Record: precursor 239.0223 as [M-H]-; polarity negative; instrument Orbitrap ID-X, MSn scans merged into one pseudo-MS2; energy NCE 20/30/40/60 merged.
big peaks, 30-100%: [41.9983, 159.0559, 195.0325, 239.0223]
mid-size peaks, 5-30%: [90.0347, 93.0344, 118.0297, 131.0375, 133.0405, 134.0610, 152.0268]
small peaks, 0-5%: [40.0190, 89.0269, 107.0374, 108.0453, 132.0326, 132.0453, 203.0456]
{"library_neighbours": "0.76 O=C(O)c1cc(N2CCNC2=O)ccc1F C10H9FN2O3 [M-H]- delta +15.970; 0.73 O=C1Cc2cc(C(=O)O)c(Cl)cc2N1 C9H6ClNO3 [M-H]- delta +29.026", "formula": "C10H9ClN2O3", "neutral_losses": "CO2 (carbon dioxide) to 195.0325", "diagnostic_ions": "41.9983 = cyanate", "smiles": "O=C(O)c1ccc(Cl)c(N2CCNC2=O)c1"}
